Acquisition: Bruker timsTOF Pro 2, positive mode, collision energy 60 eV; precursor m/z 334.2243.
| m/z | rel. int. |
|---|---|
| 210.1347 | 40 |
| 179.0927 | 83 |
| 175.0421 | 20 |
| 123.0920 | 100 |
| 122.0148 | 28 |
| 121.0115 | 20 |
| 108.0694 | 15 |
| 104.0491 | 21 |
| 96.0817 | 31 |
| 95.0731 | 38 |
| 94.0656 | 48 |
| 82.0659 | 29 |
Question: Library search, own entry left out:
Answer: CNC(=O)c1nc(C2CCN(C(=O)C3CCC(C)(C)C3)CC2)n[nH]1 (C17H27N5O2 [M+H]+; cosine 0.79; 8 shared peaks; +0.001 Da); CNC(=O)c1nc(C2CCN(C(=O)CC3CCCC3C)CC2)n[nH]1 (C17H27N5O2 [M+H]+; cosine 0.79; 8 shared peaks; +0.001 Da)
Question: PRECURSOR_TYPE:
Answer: [M+H]+
Question: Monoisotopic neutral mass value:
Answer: 333.2165
Question: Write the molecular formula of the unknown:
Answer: C17H27N5O2
Question: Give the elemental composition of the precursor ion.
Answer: C17H28N5O2+
Question: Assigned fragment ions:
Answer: 210.1347 C9H16N5O+; 179.0927 C8H11N4O+; 94.0656 C6H8N+
Question: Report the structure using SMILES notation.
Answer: CCC1CCCC1C(=O)N1CCC(c2n[nH]c(C(=O)NC)n2)CC1
Question: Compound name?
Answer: 3-[1-(2-ethylcyclopentanecarbonyl)piperidin-4-yl]-N-methyl-1H-1,2,4-triazole-5-carboxamide
